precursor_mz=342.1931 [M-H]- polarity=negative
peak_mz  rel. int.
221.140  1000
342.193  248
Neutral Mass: 343.2008
Formula: C18H25N5O2
Fragments: 221.140 C11H17N4O-
Smiles: CCc1[nH]ccc1C(=O)N1CC(c2nc(COC)n[nH]2)C(C2CC2)C1
Instrument: Bruker timsTOF Pro 2
Collision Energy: 20 eV
Ccs: 194.8
